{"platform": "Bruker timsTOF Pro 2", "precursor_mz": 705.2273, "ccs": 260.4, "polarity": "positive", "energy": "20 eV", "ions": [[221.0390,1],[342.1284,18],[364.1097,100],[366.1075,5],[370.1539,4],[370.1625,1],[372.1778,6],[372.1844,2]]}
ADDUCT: [2M+Na]+
FORMULA: C18H19N3O2S
